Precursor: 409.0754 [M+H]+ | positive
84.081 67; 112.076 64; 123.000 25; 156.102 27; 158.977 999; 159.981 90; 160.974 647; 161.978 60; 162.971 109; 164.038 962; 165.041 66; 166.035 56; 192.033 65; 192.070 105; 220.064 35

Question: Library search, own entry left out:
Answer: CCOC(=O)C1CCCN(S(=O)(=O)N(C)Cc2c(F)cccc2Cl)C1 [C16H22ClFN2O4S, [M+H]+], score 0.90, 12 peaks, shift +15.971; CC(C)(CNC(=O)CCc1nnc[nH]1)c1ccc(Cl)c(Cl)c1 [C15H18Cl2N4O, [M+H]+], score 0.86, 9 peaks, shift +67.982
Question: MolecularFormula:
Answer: C16H22Cl2N2O4S
Question: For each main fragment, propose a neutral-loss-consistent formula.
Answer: 220.064 C8H14NO4S+, 192.070 C7H14NO3S+, 192.033 C6H10NO4S+, 164.038 C5H10NO3S+, 112.076 C6H10NO+, 84.081 C5H10N+
Question: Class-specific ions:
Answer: 84.081 = tetrahydropyridinium (piperidine type)
Question: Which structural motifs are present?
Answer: ester, sulfonamide, benzene ring, piperidine, aryl chloride
Question: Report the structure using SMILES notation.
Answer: CCOC(=O)C1CCCN(S(=O)(=O)N(C)Cc2cccc(Cl)c2Cl)C1
Question: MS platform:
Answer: Bruker timsTOF Pro 2
Question: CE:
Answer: 40 eV
Question: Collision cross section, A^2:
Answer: 180.1
